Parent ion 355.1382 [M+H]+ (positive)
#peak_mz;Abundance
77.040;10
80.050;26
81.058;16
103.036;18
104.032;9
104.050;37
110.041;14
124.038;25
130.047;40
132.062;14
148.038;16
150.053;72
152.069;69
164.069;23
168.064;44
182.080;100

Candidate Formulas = C16H17F3N4O2 (+1.6 ppm), C14H14N10O2 (+2.3 ppm), C20H25Cl2F (-2.3 ppm), C19H24F2S2 (+6.1 ppm); 86 CHNOPSFCl formulas within 10 ppm
Formula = C16H17F3N4O2
Rdbe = 9
Smiles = C1N(C(=O)Cn2cnc(-c3ccccc3)n2)CCCC1(O)C(F)(F)F
Instrument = Bruker timsTOF Pro 2
Collision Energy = 60 eV
Ccs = 181.8
